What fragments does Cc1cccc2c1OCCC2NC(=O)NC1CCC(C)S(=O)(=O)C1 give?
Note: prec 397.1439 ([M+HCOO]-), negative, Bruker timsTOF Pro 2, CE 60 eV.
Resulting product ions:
107.051 [100] C7H7O-; 162.093 [30] C10H12NO-; 78.986 [6] CH3O2S-; 134.061 [3] C8H8NO-; 132.046 [3] C8H6NO-; 106.043 [2] C7H6O-; 107.018 [2] C3H7O2S-
Collision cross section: 198.9
